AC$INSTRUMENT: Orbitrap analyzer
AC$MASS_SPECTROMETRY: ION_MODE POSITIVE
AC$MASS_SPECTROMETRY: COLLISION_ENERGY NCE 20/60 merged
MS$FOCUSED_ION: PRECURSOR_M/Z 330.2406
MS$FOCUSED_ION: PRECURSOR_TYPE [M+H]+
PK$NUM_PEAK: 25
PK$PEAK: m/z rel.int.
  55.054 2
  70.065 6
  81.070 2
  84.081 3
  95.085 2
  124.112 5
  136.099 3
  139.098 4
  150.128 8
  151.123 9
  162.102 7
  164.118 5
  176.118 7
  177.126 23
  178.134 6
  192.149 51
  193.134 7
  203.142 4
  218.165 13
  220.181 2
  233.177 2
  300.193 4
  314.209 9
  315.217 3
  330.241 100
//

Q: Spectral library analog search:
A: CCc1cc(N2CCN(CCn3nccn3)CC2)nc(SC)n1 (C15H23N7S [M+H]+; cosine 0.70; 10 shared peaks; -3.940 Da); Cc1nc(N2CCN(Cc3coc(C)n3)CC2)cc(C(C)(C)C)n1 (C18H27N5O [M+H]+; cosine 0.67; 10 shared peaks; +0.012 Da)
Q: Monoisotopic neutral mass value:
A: 329.2328
Q: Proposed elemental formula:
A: C17H27N7
Q: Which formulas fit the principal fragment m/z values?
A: 314.209 C16H24N7+; 218.165 C13H20N3+; 192.149 C11H18N3+; 177.126 C10H15N3+; 151.123 C9H15N2+
Q: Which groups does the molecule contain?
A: tertiary amine; piperazine; pyrimidine
Q: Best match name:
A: 4-tert-butyl-2-methyl-6-{4-[2-(2H-1,2,3-triazol-2-yl)ethyl]piperazin-1-yl}pyrimidine
Q: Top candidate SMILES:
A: c1cnn(CCN2CCN(c3cc(C(C)(C)C)nc(C)n3)CC2)n1
